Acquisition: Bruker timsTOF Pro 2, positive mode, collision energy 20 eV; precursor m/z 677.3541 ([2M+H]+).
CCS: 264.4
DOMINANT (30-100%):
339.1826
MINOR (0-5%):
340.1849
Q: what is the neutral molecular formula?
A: C19H22N4O2
